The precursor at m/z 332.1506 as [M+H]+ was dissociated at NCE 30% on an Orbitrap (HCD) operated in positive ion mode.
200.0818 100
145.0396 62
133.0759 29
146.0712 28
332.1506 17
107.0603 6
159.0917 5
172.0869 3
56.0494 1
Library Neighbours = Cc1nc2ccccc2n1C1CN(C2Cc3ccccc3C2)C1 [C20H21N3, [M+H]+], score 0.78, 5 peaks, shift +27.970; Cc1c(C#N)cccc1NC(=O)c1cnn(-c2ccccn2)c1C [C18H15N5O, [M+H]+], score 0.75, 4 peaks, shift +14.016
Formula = C19H17N5O
Precursor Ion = C19H18N5O+
Fragments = 200.0818 C11H10N3O+, 172.0869 C10H10N3+, 159.0917 C10H11N2+, 146.0712 C8H8N3+, 145.0396 C8H5N2O+, 133.0759 C8H9N2+
Rdbe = 14
Smiles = Cc1nc2ccccc2n1C1CN(c2cc(=O)n3ccccc3n2)C1
